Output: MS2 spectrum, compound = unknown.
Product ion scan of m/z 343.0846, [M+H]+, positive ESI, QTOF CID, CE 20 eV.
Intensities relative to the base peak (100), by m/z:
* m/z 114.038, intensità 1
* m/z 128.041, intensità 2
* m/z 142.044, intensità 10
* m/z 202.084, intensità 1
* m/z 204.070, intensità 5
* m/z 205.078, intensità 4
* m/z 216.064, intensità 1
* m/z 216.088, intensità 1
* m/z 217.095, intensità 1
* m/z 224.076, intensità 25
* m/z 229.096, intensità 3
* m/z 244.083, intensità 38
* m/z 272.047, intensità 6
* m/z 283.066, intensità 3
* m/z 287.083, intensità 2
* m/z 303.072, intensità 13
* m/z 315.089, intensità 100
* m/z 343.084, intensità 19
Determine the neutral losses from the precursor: CO (carbon monoxide) to 315.089. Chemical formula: C14H13F3N4OS. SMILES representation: O=C1NCCN(Cc2csnn2)C1c1ccccc1C(F)(F)F.
